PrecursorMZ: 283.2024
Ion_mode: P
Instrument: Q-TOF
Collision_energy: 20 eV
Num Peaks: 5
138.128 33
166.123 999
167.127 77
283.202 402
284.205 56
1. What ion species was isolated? [M+H]+
2. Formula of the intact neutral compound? C15H26N2O3
3. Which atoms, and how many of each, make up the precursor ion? C15H27N2O3+
4. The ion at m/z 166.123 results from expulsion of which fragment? C5H11NO2
5. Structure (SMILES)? O=C(NCC1COCCO1)N1CCCC1C1CCCC1
